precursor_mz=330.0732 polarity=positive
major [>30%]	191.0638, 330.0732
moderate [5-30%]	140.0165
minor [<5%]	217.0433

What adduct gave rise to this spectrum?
[M+H]+
Determine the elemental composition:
C16H15N3OS2
Functional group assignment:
amide, benzene ring, thiazole
Any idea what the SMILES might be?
Cc1nc(CC(=O)Nc2nc(-c3ccccc3)c(C)s2)cs1
Proper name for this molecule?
2-(2-METHYL-1,3-THIAZOL-4-YL)-N-(5-METHYL-4-PHENYL-1,3-THIAZOL-2-YL)ACETAMIDE
Instrument:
Orbitrap ID-X
Energy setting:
NCE 20%
